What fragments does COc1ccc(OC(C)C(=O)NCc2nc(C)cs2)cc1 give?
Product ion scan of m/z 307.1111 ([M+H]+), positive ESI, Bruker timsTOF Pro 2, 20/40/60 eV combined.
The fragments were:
112.0219|100 [C5H6NS+]
127.0330|99 [C5H7N2S+]
307.1118|61 [C15H19N2O3S+]
151.0761|47 [C9H11O2+]
184.0672|47 [C8H12N2OS+]
100.0219|31 [C4H6NS+]
129.0451|29
77.0387|24 [C6H5+]
119.0495|23 [C8H7O+]
91.0545|22 [C7H7+]
126.0377|22
155.0646|20 [C7H11N2S+]
92.0258|15 [C6H4O+]
72.0029|14
153.0249|11 [C7H7NOS+]
108.0572|11 [C7H8O+]
Collision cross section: 173.5
